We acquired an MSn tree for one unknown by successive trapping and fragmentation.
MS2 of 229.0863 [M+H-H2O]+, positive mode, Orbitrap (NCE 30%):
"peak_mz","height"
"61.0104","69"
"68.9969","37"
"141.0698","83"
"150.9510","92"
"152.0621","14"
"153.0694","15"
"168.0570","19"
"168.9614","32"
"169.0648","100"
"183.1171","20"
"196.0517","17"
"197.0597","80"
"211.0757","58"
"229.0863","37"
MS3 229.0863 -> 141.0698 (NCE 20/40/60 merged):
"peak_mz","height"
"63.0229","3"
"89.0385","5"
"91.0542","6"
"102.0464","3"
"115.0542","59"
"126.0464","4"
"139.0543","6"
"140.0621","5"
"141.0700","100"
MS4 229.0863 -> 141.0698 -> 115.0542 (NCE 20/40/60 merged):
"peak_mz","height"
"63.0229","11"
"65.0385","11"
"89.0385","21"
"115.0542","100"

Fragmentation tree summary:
C14H13O3+ -(C3H4O3)-> C11H9+ -(C2H2)-> C9H7+
FORMULA: C14H14O4
SMILES: COC1=CC(=O)OC(C=Cc2ccccc2)C1O
